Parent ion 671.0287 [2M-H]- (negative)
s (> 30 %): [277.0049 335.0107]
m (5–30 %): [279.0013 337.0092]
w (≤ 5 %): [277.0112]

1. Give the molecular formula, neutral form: C11H13ClN2O6S
2. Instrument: Bruker timsTOF Pro 2
3. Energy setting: 20 eV
4. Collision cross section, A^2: 227.1
